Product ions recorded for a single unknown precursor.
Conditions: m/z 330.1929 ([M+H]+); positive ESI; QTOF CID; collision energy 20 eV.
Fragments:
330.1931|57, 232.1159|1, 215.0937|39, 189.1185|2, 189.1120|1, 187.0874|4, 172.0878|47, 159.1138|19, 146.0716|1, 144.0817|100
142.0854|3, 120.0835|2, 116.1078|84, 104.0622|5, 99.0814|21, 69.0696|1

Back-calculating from [M+H]+, 330.1929 - 1.0073 yields a neutral mass of 329.1856 Da.
Entry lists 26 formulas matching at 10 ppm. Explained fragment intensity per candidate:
C17H23N5O2 +1.4 ppm, 98%
C9H27N7O4S +3.3 ppm, 67%
C15H22F3N5 +8.8 ppm, 70%
Second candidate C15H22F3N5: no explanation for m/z 99.0814. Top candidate C17H23N5O2: C6H11O+.
The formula C17H23N5O2 best accounts for the observed fragments, at +1.4 ppm and RDBE 9.
Fragment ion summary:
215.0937 C11H11N4O+, loss of C6H13NO
187.0874 C11H11N2O+, loss of C6H13N3O
172.0878 C10H10N3+, loss of C7H14N2O2
159.1138 C7H15N2O2+, loss of C10H9N3
142.0854 C7H12NO2+, loss of C10H12N4
116.1078 C6H14NO+, loss of C11H10N4O
104.0622 C8H8+, loss of C9H16N5O2
99.0814 C6H11O+, loss of C11H13N5O
Parts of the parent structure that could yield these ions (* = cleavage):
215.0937 *C(=O)NC(C)c1ccc(-n2ccnn2)cc1
187.0874 *c1ccc(C(C)NC(=O)NC(*)C)cc1
172.0878 *C(C)c1ccc(-n2ccnn2)cc1
159.1138 *NC(=O)NC(C)C1CCOC1
Record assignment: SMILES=CC(NC(=O)NC(C)C1CCOC1)c1ccc(-n2ccnn2)cc1; formula=C17H23N5O2
Stereo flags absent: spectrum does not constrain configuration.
